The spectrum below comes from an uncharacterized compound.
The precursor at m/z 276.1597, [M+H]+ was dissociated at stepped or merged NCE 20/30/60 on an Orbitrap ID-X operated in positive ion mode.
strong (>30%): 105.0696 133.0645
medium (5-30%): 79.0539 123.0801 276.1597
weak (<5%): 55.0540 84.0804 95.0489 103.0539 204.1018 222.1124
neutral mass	275.1521
precursor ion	C16H22NO3+
fragments	133.0645 C9H9O+; 105.0696 C8H9+; 103.0539 C8H7+; 84.0804 C5H10N+; 79.0539 C6H7+; 55.0540 C4H7+
formula	C16H21NO3
rdbe	7
groups	carboxylic acid, amide, benzene ring
smiles	Cc1ccc(C(=O)N(CCC(=O)O)CC2CC2)cc1C
